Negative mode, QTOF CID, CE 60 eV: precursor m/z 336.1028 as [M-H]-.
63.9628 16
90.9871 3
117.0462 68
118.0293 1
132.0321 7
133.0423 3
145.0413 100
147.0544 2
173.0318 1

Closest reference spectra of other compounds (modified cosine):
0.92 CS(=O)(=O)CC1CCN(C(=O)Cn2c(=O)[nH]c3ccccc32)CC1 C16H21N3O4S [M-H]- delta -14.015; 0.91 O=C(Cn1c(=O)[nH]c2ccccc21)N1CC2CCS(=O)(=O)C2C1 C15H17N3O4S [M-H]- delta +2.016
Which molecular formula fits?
C15H19N3O4S
Hydrogen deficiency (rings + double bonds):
8
Substructures:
amide; sulfone; benzene ring; imidazole
Report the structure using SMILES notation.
CC1CCN(C(=O)Cn2c(=O)[nH]c3ccccc32)CCS1(=O)=O
